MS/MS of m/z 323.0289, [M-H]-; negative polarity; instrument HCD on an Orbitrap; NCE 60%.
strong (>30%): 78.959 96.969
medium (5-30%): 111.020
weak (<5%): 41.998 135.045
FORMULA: C9H13N2O9P
SMILES: OP(=O)(O)OCC1OC(n2ccc(=O)[nH]c2=O)C(O)C1O
NAME: Uridine 5'-monophosphate
